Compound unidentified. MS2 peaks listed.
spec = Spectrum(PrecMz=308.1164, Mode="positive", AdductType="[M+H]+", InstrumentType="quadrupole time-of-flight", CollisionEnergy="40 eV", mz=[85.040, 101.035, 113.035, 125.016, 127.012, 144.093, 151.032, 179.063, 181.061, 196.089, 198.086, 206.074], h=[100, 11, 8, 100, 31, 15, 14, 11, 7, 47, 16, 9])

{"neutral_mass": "307.1088", "precursor_ion": "C15H19ClN3O2+", "fragments": "196.089 C11H15ClN+, 151.032 C9H8Cl+, 144.093 C11H12+, 125.016 C7H6Cl+, 85.040 C3H5N2O+", "diagnostic_ions": "125.016 = chlorobenzyl", "formula": "C15H18ClN3O2", "rdbe": "8", "groups": "amide, urea, benzene ring, pyrrolidine, aryl chloride", "smiles": "O=C1NCC(C(=O)N2CCCC2Cc2ccccc2Cl)N1"}
